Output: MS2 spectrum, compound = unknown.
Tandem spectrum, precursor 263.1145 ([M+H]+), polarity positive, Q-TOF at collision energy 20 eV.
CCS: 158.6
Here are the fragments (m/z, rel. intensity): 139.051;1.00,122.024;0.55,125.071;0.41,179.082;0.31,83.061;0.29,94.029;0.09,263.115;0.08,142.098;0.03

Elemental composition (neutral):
C12H14N4O3
Connectivity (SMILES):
Cc1nc(C(C)(C)NC(=O)c2ncccc2O)no1
